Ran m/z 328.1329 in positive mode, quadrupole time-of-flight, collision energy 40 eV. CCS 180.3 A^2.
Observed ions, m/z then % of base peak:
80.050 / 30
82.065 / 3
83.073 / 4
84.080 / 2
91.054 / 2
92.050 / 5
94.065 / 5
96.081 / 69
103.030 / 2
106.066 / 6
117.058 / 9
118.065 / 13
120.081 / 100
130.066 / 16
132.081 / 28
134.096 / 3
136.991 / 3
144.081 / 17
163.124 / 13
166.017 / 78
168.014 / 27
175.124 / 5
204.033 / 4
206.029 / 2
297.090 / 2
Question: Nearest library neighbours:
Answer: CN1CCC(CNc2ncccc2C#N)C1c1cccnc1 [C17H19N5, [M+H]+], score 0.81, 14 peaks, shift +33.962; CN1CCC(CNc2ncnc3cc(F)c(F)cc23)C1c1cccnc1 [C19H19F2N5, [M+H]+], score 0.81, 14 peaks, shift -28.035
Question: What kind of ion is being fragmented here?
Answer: [M+H]+
Question: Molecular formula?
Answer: C17H18ClN5
Question: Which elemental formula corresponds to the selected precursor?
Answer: C17H19ClN5+
Question: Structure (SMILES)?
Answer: CN1CCC(CNc2ncc(C#N)cc2Cl)C1c1cccnc1
